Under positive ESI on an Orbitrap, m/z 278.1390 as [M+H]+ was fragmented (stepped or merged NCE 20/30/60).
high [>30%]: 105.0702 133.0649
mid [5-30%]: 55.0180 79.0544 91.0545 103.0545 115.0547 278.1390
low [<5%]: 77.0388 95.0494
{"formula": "C15H19NO4", "smiles": "C(C)c1ccccc1C(=O)N1CCC(OC)(C(=O)O)C1"}
